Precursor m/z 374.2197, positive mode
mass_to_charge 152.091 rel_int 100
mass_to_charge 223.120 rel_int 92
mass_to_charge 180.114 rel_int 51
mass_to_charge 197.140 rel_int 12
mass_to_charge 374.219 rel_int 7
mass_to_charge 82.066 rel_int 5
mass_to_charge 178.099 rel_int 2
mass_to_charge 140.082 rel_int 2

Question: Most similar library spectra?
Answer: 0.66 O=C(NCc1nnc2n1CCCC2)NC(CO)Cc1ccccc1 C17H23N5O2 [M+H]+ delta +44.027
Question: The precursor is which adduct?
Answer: [M+H]+
Question: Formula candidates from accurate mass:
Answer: C12H33ClN7O2P (+0.6 ppm), C19H27N5O3 (+2.8 ppm), C24H27N3O (-8.0 ppm); 43 CHNOPSFCl formulas within 10 ppm
Question: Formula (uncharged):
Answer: C19H27N5O3
Question: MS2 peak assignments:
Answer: 223.120 C10H15N4O2+; 197.140 C9H17N4O+; 180.114 C9H14N3O+
Question: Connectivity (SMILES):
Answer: Cc1cccc(OCCNC(=O)NCCCn2nc3n(c2=O)CCCC3)c1
Question: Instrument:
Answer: Bruker timsTOF Pro 2
Question: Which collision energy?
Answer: stepped 20/40/60 eV
Question: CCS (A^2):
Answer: 195.6
